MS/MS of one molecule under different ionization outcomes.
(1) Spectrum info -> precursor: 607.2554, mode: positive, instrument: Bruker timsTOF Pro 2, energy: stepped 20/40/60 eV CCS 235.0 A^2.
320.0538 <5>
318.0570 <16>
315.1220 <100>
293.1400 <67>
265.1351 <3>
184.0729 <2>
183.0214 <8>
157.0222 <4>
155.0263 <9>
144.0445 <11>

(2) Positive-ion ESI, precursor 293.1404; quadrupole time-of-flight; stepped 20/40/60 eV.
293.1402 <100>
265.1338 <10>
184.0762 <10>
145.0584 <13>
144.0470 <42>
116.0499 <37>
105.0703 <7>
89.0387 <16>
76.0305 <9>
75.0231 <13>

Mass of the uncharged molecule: 292.1331 from 607.2554 as [2M+Na]+; 292.1331 from 293.1404 as [M+H]+.
{"formula": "C17H16N4O", "fragments": "from the [M+H]+ precursor, 116.0499 C8H6N+, 105.0703 C8H9+, 89.0387 C7H5+, 76.0305 C6H4+, 75.0231 C6H3+", "smiles": "O=C(Nc1cc(C)ccc1C)c1cccc(-n2ccnn2)c1", "name": "N-(2,5-dimethylphenyl)-3-(1H-1,2,3-triazol-1-yl)benzamide"}
